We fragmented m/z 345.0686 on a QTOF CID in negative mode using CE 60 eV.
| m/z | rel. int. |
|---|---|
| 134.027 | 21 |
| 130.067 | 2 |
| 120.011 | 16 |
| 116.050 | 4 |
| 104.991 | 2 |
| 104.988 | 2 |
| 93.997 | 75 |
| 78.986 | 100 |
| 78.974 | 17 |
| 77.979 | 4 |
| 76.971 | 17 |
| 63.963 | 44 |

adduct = [M-H]-
formula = C14H19ClN2O4S
smiles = CC1CN(Cc2c(Cl)cccc2C(=O)O)CCN1S(C)(=O)=O
name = 3-chloro-2-{[(3R)-4-methanesulfonyl-3-methylpiperazin-1-yl]methyl}benzoic acid
